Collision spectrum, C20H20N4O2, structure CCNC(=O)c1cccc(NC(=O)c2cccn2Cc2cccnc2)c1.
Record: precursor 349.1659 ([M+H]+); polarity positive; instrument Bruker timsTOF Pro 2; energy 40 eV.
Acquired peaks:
92.0501;513 | 118.0294;114 | 146.0243;903 | 184.0645;249 | 185.0718;890 | 209.0719;167 | 276.1140;296 | 304.1089;1000
CCS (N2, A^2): 179.0
